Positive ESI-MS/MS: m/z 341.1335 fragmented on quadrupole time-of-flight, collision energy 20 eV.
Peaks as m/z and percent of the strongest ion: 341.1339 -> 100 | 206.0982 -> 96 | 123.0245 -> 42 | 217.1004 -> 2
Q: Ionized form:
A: [M+H]+
Q: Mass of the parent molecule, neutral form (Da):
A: 340.1257
Q: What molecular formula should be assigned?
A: C16H21FN2O3S
Q: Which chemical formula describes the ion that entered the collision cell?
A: C16H22FN2O3S+
Q: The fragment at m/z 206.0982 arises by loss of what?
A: C4H9NO2S
Q: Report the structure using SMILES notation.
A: O=C(c1ccc(F)cc1)N1CCC(N2CCS(=O)(=O)CC2)CC1
